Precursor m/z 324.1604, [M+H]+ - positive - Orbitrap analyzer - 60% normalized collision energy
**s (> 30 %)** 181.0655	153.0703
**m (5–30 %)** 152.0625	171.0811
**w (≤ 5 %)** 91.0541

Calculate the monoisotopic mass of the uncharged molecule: 323.1521. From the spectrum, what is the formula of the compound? C20H21NO3. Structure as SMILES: COC(=O)C1CCCN(C(=O)c2ccc(-c3ccccc3)cc2)C1.
